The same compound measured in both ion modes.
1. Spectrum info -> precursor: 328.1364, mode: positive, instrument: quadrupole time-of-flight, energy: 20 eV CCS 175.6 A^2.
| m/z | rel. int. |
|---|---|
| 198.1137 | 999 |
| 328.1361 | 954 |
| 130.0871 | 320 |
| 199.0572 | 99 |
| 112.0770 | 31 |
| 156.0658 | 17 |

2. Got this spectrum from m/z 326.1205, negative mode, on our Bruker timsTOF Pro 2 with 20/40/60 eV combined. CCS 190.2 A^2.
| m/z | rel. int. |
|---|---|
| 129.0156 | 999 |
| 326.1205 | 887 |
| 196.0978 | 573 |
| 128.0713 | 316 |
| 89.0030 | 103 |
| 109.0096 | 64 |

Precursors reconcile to 327.1291 from 328.1364 as [M+H]+, 327.1278 from 326.1205 as [M-H]-.
Which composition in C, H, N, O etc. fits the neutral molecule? C16H19F2NO4. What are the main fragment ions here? from the [M+H]+ precursor, 199.0572 C10H9F2O2+; 130.0871 C6H12NO2+; 112.0770 C6H10NO+. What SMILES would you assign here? O=C(O)C1CCN(C(=O)CCCOc2ccc(F)cc2F)CC1. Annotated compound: 1-[4-(2,4-difluorophenoxy)butanoyl]piperidine-4-carboxylic acid.
